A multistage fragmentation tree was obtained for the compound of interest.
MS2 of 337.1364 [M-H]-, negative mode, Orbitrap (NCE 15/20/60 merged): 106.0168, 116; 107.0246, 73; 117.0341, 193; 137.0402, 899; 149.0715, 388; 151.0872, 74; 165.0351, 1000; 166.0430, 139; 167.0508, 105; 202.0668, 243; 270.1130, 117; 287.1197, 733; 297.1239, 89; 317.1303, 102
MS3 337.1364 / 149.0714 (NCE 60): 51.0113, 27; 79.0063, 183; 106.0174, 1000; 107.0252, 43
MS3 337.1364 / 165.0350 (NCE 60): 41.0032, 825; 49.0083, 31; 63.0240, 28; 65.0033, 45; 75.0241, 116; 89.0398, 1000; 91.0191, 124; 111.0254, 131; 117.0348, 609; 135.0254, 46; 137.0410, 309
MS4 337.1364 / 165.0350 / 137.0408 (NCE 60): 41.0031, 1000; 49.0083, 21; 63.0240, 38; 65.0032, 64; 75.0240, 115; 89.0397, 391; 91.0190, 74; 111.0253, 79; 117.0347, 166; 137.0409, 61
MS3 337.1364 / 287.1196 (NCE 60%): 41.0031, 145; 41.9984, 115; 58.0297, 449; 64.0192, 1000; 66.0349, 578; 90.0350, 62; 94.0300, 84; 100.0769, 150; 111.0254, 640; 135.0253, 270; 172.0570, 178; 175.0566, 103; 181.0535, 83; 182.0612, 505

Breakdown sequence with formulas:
C17H19F2N2O3-, minus C9H10F2O2 gives C8H9N2O-
C17H19F2N2O3-, minus CH3FO gives C16H16FN2O2-
FORMULA	C17H20F2N2O3
SMILES	CC(C)N1C(=O)CCC1C(=O)NC1(c2c(F)cccc2F)COC1
